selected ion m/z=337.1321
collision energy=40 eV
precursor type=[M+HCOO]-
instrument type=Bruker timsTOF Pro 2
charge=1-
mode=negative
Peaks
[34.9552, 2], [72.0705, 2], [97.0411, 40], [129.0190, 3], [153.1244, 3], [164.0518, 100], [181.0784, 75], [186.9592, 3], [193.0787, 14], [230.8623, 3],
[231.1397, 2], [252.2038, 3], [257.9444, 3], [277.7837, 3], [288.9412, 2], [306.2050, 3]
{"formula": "C14H17FN4O2", "smiles": "Cc1noc(CCNC(=O)NC(C)c2ccc(F)cc2)n1"}
